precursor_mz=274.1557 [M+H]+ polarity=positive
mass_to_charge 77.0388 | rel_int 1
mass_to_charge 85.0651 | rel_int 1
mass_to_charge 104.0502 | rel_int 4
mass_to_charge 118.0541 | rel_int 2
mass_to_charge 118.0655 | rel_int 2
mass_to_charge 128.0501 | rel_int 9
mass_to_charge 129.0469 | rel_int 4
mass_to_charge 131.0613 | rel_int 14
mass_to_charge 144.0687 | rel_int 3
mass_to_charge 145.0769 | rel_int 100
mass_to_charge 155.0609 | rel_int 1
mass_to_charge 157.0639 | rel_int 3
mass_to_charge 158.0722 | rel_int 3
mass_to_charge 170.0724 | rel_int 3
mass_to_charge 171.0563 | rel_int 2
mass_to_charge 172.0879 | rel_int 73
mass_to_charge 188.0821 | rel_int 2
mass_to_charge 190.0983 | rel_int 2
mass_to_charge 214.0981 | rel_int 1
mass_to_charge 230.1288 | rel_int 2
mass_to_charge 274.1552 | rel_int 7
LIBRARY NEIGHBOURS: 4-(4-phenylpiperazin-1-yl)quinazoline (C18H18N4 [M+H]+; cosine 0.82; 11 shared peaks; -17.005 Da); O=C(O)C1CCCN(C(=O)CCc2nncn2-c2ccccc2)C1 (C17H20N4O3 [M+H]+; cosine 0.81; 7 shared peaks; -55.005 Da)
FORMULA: C15H19N3O2
FRAGMENTS: 172.0879 C10H10N3+, 170.0724 C10H8N3+, 158.0722 C9H8N3+, 131.0613 C8H7N2+, 129.0469 C8H5N2+
SMILES: COCCC1COCCN1c1ncnc2ccccc12
INSTRUMENT: Bruker timsTOF Pro 2
COLLISION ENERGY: 40 eV
CCS: 158.7
